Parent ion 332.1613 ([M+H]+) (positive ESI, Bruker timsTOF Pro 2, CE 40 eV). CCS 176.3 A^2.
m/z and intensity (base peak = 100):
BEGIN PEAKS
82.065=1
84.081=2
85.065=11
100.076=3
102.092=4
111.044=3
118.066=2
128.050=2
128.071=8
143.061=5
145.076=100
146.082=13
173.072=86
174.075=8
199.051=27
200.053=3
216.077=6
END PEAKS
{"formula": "C17H21N3O4", "name": "methyl 3-{[2-(hydroxymethyl)pyrrolidine-1-carbonyl]amino}-1-methyl-1H-indole-2-carboxylate", "smiles": "COC(=O)c1c(NC(=O)N2CCCC2CO)c2ccccc2n1C"}
